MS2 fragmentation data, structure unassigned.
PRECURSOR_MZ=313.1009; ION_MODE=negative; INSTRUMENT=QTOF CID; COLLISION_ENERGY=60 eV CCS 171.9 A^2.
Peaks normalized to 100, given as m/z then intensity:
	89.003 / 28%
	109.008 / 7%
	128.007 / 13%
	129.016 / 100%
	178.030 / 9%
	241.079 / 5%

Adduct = [M-H]-
Formula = C14H16F2N2O4
Name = ethyl 4-(2,4-difluoro-6-hydroxybenzoyl)piperazine-1-carboxylate
Smiles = CCOC(=O)N1CCN(C(=O)c2c(O)cc(F)cc2F)CC1
